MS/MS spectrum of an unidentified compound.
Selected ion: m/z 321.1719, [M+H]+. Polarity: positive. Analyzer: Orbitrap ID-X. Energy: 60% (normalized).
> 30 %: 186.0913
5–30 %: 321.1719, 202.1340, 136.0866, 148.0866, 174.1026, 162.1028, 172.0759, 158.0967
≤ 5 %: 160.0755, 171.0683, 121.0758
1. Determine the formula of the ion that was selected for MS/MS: C19H21N4O+
2. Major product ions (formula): 202.1340 C12H16N3+; 186.0913 C12H12NO+; 136.0866 C7H10N3+
3. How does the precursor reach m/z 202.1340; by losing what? C7H5NO
4. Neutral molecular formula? C19H20N4O
5. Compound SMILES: c1(N2CCCC(c3nc4ccccc4o3)C2)ncnc2c1CCC2
